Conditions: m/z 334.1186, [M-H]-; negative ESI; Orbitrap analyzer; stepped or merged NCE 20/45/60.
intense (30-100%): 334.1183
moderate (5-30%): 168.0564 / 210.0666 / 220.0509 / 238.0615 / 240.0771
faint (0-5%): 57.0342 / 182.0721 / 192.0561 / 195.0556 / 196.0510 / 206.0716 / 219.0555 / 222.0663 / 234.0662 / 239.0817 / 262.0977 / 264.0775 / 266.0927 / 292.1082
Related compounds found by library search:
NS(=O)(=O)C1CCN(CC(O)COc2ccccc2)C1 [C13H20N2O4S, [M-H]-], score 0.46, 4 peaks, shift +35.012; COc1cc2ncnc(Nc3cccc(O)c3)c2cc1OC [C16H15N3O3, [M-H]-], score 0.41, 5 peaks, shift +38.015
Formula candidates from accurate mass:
C14H26ClN3S2 (+0.6 ppm), C19H20ClF2N (+1.9 ppm), C19H17N3O3 (-3.3 ppm); 29 CHNOPSFCl formulas within 5 ppm
Neutral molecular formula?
C19H17N3O3
Parent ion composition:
C19H16N3O3-
Major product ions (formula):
240.0771 C13H10N3O2-; 238.0615 C13H8N3O2-; 220.0509 C13H6N3O-; 210.0666 C12H8N3O-; 206.0716 C13H8N3-
Enter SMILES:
n1cnc2ccc(-c3ccc(CO)o3)cc2c1NCc1ccc(C)o1
